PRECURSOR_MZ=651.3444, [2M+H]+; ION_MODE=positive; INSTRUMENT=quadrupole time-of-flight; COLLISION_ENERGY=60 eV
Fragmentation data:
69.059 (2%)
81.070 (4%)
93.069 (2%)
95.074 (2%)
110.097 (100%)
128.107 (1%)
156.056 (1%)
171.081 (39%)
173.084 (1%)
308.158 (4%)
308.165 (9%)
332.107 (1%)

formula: C20H23NO3
smiles: COc1ccc2cccc(CC(=O)N3CCC(O)(C4CC4)C3)c2c1
